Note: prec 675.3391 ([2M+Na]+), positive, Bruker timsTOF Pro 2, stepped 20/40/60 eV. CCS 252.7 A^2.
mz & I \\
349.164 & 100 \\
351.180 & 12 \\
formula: C18H22N4O2
precursor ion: C36H44N8NaO4+
